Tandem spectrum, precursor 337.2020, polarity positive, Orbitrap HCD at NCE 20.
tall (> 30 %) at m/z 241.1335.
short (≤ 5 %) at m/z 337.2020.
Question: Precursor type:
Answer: [M+H]+
Question: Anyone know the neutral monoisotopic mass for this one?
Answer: 336.1950
Question: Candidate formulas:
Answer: C20H24N4O (-0.9 ppm), C12H26ClFN8 (-1.7 ppm), C15H24F4N4 (+3.0 ppm), C19H28O5 (+3.1 ppm); 13 CHNOPSFCl formulas within 5 ppm
Question: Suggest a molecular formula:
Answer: C20H24N4O
Question: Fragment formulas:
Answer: 241.1335 C15H17N2O+
Question: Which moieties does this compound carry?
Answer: ketone; aniline nitrogen; benzene ring; pyrazole
Question: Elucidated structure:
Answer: C12=C(C(=O)CC(C)(C)C1)C(c1cnn(C)c1C)Nc1ccccc1N2
Question: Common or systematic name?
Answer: 11-(1,5-dimethyl-1H-pyrazol-4-yl)-3,3-dimethyl-3,4,10,11-tetrahydro-2H-dibenzo[b,e][1,4]diazepin-1-ol
